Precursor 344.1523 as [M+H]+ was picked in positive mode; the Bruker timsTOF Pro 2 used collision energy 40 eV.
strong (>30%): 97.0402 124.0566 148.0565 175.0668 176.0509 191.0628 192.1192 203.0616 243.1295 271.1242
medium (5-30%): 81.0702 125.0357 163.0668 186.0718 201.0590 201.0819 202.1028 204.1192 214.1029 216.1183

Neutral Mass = 343.1445
Precursor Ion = C17H19FN5O2+
Formula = C17H18FN5O2
Smiles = NC(=O)Cn1cc(C(=O)N2CC3(CCCC3)c3c(F)cccc32)nn1
